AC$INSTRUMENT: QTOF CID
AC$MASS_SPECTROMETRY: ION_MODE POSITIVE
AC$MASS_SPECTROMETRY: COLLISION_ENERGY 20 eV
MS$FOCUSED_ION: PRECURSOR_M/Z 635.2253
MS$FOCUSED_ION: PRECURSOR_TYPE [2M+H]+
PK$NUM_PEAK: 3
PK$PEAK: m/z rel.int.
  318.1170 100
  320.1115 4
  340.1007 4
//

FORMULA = C17H19NO3S
SMILES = CCC(Cc1ccccc1)N(C)C(=O)c1ccc(C(=O)O)s1
